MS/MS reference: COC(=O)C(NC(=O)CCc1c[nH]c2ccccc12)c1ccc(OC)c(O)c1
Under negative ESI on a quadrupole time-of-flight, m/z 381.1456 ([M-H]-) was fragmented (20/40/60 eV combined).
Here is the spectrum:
High, above 30% of base peak	205.0377 381.1472
Mid, 5-30%	134.0250 136.0397 179.0334 204.0301 220.0615 334.0962 366.1222
Low, below 5%	119.0126 121.0299 142.0656 178.0492 180.0426 187.0853 194.0458
